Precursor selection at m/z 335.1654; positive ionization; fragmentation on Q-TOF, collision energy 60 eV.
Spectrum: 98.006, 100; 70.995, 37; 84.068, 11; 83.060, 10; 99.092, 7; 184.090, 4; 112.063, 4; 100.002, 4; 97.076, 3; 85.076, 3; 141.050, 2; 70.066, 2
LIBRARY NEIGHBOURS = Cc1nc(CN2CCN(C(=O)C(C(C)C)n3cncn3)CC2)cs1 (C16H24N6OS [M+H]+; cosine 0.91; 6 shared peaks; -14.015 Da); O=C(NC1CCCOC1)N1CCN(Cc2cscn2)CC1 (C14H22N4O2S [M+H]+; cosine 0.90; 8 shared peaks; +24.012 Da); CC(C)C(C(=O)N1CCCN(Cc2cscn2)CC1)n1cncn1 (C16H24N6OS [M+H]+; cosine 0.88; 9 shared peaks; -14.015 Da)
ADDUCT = [M+H]+
CANDIDATE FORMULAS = C15H22N6OS (+1.6 ppm), C10H17F3N10 (-2.5 ppm), C13H24FN4O3P (+3.3 ppm), C19H26O3S (-6.4 ppm); 43 CHNOPSFCl formulas within 10 ppm
FORMULA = C15H22N6OS
FRAGMENTS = 184.090 C8H14N3S+; 99.092 C5H11N2+; 98.006 C4H4NS+; 97.076 C5H9N2+; 85.076 C4H9N2+; 84.068 C4H8N2+; 83.060 C4H7N2+
GROUPS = amide, tertiary amine, piperazine, thiazole
SMILES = CC(C)C(C(=O)N1CCN(Cc2cscn2)CC1)n1cncn1
